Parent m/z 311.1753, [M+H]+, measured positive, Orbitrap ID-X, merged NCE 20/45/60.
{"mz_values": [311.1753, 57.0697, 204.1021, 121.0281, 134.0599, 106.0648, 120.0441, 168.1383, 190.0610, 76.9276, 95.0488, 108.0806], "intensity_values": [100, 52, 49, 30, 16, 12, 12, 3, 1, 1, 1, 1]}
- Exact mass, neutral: 310.1681
- What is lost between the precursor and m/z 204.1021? C7H9N
- Anything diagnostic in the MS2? 57.0697 = butyl cation
- Proposed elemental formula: C19H22N2O2
- What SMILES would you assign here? CN(C(=O)c1ccc(NC(=O)C(C)(C)C)cc1)c1ccccc1
- Compound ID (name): 4-[(2,2-dimethylpropanoyl)amino]-N-methyl-N-phenylbenzamide
